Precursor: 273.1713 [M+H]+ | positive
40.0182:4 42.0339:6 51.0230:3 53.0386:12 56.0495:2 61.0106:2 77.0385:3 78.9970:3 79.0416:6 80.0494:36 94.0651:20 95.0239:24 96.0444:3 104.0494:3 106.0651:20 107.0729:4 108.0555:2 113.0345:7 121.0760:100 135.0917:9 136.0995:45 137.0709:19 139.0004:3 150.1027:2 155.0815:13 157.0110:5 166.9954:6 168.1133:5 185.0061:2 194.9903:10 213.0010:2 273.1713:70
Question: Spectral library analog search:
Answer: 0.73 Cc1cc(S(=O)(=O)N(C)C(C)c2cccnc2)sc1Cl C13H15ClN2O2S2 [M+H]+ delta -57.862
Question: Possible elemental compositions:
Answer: C15H20N4O (+1.1 ppm), C15H28S2 (+2.9 ppm), C12H21FN4O2 (-3.1 ppm); 5 CHNOPSFCl formulas within 5 ppm
Question: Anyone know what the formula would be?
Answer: C15H20N4O
Question: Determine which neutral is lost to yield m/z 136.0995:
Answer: C7H9N2O
Question: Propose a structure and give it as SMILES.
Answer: CC(c1ccncc1)N(C)C(=O)c1ccn(C(C)C)n1
Question: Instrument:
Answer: Orbitrap ID-X, MSn scans merged into one pseudo-MS2
Question: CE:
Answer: NCE 20/30/40/45/60 merged
